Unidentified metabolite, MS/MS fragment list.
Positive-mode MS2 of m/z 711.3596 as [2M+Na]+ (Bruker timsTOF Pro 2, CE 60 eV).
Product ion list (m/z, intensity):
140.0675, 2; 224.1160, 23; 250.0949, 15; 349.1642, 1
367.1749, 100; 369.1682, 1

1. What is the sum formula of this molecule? C18H24N4O3
2. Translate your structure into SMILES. Cc1cc(C)cc(-n2nc(NC(=O)NCC3(O)CCOC3)cc2C)c1
